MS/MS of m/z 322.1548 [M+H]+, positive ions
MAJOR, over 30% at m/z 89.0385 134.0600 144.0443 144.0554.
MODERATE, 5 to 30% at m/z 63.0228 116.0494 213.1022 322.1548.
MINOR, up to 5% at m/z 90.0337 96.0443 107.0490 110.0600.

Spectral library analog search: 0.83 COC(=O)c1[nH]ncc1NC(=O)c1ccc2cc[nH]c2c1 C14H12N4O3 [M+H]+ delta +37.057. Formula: C19H19N3O2. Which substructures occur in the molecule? amide; benzene ring; pyridine; indole; pyrrolidine. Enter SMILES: Cc1ccc(OC2CCN(C(=O)c3ccc4cc[nH]c4c3)C2)nc1. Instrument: Orbitrap ID-X, MSn scans merged into one pseudo-MS2. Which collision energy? stepped or merged NCE 20/30/40/60.
